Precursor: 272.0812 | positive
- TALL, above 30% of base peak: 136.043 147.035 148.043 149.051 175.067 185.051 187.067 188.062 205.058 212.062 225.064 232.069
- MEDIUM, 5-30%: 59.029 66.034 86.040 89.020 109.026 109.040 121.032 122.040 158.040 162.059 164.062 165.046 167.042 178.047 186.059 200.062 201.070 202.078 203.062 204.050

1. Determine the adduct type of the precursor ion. [M+H]+
2. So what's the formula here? C12H9F4N3
3. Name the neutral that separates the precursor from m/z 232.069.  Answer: F2H2
4. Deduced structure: Fc1ccc2ncnc(NC3CC3C(F)(F)F)c2c1
5. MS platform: Orbitrap ID-X
6. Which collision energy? NCE 60%
